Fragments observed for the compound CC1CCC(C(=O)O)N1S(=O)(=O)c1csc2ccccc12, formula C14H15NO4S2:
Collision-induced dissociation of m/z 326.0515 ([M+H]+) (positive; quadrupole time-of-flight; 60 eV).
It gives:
89.038 (100.0); 121.011 (67.8); 133.011 (62.8) = C8H5S+; 149.006 (46.5); 84.080 (3.2) = C5H10N+; 77.039 (2.9) = C6H5+
Ion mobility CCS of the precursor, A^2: 162.4
